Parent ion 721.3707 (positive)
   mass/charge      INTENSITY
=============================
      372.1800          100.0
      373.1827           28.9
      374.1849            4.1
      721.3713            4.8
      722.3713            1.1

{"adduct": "[2M+Na]+", "neutral_mass": "349.1903", "formula": "C20H23N5O", "instrument": "Bruker timsTOF Pro 2", "collision_energy": "stepped 20/40/60 eV", "ccs": "276.8"}
